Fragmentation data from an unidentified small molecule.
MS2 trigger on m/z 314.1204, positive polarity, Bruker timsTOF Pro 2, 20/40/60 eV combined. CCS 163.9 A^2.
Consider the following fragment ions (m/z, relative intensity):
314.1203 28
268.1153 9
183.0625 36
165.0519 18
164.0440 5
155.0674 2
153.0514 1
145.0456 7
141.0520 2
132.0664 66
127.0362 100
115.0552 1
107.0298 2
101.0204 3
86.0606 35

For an [M+H]+ ion, the uncharged species has mass 314.1204 - 1.0073 = 313.1131 Da.
Elemental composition C15H17F2NO4 (+1.8 ppm, RDBE 7), picked from 43 formulas within 10 ppm.
Taking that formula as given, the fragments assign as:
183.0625 C10H9F2O+, loss of C5H9NO3
165.0519 C10H7F2+, loss of C5H11NO4
132.0664 C5H10NO3+, loss of C10H8F2O
127.0362 C7H5F2+, loss of C8H13NO4
86.0606 C4H8NO+, loss of C11H10F2O3
Structure: O=C(O)C1CN(C(=O)CCCc2ccc(F)c(F)c2)CCO1 (C15H17F2NO4).
